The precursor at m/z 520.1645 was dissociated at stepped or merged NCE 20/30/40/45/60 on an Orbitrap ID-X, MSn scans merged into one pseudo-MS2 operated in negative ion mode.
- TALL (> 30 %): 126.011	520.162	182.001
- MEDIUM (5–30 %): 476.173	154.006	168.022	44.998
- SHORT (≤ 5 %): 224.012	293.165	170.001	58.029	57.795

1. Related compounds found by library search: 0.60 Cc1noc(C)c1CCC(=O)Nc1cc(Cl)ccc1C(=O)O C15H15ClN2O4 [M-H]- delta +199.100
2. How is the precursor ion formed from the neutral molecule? [M-H]-
3. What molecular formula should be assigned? C28H28ClN3O5
4. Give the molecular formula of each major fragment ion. 476.173 C27H27ClN3O3-, 182.001 C8H5ClNO2-, 168.022 C8H7ClNO-, 154.006 C7H5ClNO-, 126.011 C6H5ClN-
5. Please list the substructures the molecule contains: carboxylic acid; amide; tertiary amine; benzene ring; piperazine; aryl chloride
6. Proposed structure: O=C(COCC(=O)N1CCN(C(c2ccccc2)c2ccccc2)CC1)Nc1ccc(Cl)cc1C(=O)O
